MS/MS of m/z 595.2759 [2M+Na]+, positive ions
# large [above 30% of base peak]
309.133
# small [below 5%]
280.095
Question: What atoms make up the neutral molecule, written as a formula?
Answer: C15H18N4O2
Question: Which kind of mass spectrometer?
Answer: Bruker timsTOF Pro 2
Question: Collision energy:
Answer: 20/40/60 eV combined
Question: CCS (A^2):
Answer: 243.1
